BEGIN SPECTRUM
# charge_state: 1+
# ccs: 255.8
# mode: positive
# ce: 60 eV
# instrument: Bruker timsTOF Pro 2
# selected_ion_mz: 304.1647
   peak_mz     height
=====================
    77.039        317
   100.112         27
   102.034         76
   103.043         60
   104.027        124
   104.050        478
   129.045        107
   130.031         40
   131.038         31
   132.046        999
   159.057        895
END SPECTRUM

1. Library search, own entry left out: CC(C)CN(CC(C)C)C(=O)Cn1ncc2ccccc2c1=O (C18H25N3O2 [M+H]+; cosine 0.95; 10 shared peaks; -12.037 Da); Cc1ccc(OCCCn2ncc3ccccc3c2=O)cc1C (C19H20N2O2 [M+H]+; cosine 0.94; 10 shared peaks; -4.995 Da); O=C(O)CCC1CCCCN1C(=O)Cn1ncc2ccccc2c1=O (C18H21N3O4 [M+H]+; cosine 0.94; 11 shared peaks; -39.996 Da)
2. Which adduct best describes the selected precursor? [M+H]+
3. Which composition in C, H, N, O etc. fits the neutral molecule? C16H21N3O3
4. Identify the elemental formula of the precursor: C16H22N3O3+
5. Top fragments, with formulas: 159.057 C9H7N2O+, 129.045 C8H5N2+, 77.039 C6H5+
6. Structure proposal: CC(C)(O)C(C)(C)NC(=O)Cn1ncc2ccccc2c1=O
